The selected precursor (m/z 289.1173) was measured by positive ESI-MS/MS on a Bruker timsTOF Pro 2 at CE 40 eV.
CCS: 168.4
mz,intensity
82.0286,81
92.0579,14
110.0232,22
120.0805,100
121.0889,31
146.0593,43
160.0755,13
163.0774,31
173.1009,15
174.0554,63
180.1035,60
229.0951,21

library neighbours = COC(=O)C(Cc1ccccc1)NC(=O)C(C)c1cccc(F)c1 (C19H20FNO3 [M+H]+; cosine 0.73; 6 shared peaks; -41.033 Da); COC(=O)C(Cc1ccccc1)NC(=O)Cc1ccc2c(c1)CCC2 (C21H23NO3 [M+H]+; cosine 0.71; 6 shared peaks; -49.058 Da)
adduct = [M+H]+
neutral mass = 288.1110
candidate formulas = C12H20ClF3O2 (-1.3 ppm), C15H16N2O4 (-3.4 ppm), C11H12N8O2 (+5.9 ppm); 37 CHNOPSFCl formulas within 10 ppm
formula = C15H16N2O4
fragments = 180.1035 C10H14NO2+; 174.0554 C10H8NO2+; 146.0593 C9H8NO+; 120.0805 C8H10N+; 82.0286 C4H4NO+
groups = ester, amide, methoxy, benzene ring
smiles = COC(=O)c1cc(NC(=O)Cc2ccon2)cc(C)c1C
name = methyl 2,3-dimethyl-5-[2-(1,2-oxazol-3-yl)acetamido]benzoate
